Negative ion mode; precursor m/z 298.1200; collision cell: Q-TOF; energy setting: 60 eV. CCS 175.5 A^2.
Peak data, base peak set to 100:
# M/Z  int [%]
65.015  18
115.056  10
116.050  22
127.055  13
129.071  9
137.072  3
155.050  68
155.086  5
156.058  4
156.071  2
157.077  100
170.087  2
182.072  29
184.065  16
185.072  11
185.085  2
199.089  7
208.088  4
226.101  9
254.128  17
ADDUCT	[M-H]-
FORMULA	C16H17N3O3
SMILES	Cc1ccc(-c2cc(C(=O)N3CCCC3C(=O)O)[nH]n2)cc1
